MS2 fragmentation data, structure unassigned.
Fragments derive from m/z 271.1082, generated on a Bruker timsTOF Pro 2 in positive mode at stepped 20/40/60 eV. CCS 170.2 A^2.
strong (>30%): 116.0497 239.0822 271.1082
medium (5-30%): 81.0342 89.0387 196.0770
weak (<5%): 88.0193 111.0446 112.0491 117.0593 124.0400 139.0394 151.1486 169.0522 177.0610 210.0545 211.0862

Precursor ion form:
[M+H]+
State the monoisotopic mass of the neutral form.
270.1004
Precursor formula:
C15H15N2O3+
Molecular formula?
C15H14N2O3
Does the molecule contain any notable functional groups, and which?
amide, methoxy, nitrile, benzene ring, furan
Propose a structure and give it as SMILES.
COCc1ccc(C(=O)NCc2ccc(C#N)cc2)o1
